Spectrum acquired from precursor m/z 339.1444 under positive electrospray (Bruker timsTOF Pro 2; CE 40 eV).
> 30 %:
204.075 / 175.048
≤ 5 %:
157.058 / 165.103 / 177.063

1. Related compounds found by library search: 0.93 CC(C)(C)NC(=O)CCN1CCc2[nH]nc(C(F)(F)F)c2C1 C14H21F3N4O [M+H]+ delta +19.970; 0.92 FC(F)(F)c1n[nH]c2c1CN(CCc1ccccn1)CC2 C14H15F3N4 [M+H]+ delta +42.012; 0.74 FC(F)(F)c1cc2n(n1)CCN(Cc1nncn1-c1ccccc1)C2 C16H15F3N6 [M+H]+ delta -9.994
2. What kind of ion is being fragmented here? [M+H]+
3. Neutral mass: 338.1354
4. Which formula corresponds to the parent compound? C16H17F3N4O
5. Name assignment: N-phenyl-3-[3-(trifluoromethyl)-1H,4H,5H,6H,7H-pyrazolo[4,3-c]pyridin-5-yl]propanamide
6. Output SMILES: O=C(CCN1CCc2[nH]nc(C(F)(F)F)c2C1)Nc1ccccc1
